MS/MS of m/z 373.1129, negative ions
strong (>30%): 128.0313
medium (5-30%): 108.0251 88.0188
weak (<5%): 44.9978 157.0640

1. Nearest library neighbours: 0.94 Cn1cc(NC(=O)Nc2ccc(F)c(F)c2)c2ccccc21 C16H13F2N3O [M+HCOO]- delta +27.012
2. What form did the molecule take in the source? [M+HCOO]-
3. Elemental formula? C17H14F2N4O
4. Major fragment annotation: 128.0313 C6H4F2N-, 108.0251 C6H3FN-, 88.0188 C6H2N-
5. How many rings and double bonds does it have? 12
6. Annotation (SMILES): Cn1ncc(NC(=O)Nc2ccc(F)cc2F)c1-c1ccccc1
7. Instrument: Orbitrap ID-X
8. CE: 60% (normalized)
